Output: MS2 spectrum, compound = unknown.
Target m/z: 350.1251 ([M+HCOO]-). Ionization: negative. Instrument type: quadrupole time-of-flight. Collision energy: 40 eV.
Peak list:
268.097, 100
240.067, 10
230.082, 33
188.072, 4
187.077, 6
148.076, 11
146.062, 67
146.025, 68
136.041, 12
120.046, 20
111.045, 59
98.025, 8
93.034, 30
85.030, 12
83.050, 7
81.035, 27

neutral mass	305.1263
formula	C16H19NO5
rdbe	8
groups	amide; alcohol; benzene ring
smiles	O=C(NC1CCOc2ccccc21)C1=CC(O)C(O)C(O)C1
